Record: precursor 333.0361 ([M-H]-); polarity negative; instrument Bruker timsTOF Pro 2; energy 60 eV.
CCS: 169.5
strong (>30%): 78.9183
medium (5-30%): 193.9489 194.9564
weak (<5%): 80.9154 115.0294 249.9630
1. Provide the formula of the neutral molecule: C14H15BrN4O
2. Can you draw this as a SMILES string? c12nc[nH]c1cc(Br)cc2C(=O)N1CC2CC1(CN)C2
